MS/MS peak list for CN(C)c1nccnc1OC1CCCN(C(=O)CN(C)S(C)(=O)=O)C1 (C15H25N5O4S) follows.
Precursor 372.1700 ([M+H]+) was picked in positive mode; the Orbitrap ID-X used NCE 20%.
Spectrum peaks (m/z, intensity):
0-5%: 179.0479 [C5H11N2O3S+] 162.0577 190.0527 [C7H12NO3S+] 154.1096 167.0480 [C4H11N2O3S+] 205.0993. 5-30%: 372.1691 [C15H26N5O4S+] 122.0266 [C3H8NO2S+] 84.0803 [C5H10N+] 140.0813 [C6H10N3O+]. 30-100%: 233.0947 [C9H17N2O3S+].
